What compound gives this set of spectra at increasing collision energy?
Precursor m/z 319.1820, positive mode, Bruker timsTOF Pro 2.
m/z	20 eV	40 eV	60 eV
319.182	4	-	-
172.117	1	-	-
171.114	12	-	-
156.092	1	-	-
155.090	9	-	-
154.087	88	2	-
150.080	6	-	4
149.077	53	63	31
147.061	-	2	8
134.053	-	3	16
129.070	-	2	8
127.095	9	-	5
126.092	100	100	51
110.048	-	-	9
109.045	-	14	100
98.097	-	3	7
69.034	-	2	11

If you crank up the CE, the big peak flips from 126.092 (C7H12NO+) to 109.045 (C7H6F+).
ADDUCT	[M+H]+
FRAGMENTS	171.114 C8H15N2O2+; 154.087 C8H12NO2+; 149.077 C10H10F+; 134.053 C9H7F+; 126.092 C7H12NO+; 109.045 C7H6F+; 69.034 C4H5O+
FORMULA	C18H23FN2O2
SMILES	CCC(C(=O)NC1CCCc2ccc(F)cc21)N1CCCC1=O
